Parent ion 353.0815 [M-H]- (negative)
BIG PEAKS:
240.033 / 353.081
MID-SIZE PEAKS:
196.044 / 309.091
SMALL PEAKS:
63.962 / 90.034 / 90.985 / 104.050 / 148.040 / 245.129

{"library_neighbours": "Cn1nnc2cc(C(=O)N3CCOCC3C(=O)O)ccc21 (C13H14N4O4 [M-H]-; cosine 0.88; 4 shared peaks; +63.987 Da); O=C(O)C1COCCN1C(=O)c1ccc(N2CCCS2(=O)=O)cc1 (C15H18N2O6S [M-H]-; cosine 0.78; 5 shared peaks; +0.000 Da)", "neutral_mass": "354.0886", "formula": "C15H18N2O6S", "precursor_ion": "C15H17N2O6S-", "fragments": "309.091 C14H17N2O4S-, 240.033 C10H10NO4S-, 196.044 C9H10NO2S-, 90.985 C2H3O2S-, 63.962 O2S-", "groups": "carboxylic acid, amide, aniline nitrogen, sulfonamide, benzene ring, morpholine", "smiles": "O=C(O)C1COCCN1C(=O)c1cccc(N2CCCS2(=O)=O)c1", "instrument": "Bruker timsTOF Pro 2", "collision_energy": "stepped 20/40/60 eV", "ccs": "175.8"}
